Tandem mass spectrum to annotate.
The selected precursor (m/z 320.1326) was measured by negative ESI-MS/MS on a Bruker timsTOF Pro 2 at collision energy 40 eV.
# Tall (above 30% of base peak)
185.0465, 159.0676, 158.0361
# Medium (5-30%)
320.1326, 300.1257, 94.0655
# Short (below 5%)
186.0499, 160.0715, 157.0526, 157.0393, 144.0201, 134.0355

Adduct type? [M-H]-
Assigned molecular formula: C15H17F2N5O
Predicted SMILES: CC1CN(C(=O)Nc2ccc(-n3cccn3)nc2)CCC1(F)F
